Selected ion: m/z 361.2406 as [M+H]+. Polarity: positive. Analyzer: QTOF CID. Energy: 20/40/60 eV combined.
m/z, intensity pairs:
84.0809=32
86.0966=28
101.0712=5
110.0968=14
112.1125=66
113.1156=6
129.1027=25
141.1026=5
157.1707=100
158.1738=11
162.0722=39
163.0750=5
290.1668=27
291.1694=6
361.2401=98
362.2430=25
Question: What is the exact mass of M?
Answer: 360.2325
Question: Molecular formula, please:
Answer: C20H29FN4O
Question: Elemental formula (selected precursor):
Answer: C20H30FN4O+
Question: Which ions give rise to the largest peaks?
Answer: 162.0722 C10H9FN+, 157.1707 C9H21N2+, 112.1125 C7H14N+, 86.0966 C5H12N+, 84.0809 C5H10N+
Question: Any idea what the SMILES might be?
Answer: CCN(CCCN1CCCC1)C(=O)NCCc1c[nH]c2ccc(F)cc12
Question: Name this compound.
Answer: 3-ethyl-1-[2-(5-fluoro-1H-indol-3-yl)ethyl]-3-[3-(pyrrolidin-1-yl)propyl]urea
